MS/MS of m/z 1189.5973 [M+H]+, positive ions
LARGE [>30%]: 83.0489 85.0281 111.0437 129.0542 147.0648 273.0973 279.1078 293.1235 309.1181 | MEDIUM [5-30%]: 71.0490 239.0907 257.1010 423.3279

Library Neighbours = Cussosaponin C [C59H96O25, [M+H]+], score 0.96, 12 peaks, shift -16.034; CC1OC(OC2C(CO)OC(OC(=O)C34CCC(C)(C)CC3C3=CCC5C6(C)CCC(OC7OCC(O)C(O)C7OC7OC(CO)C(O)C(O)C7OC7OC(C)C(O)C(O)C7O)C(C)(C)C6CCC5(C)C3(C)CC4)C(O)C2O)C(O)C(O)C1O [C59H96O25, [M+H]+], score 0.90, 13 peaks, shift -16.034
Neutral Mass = 1188.5928
Formula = C58H92O25
Precursor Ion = C58H93O25+
Class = Prenol lipids
Np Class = Terpenoids > Triterpenoids > Oleanane triterpenoids
Smiles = C=C1CCC2(C(=O)OC3OC(COC4OC(CO)C(OC5OC(C)C(O)C(O)C5O)C(O)C4O)C(O)C(O)C3O)CCC3(C)C(=CCC4C5(C)CCC(OC6OCC(O)C(O)C6OC6OC(C)C(O)C(O)C6O)C(C)(C)C5CCC43C)C2C1
Name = ciwujianoside B
Reported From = Eleutherococcus senticosus
Instrument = Orbitrap ID-X, MSn scans merged into one pseudo-MS2
Collision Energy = NCE 15/20/40/60 merged
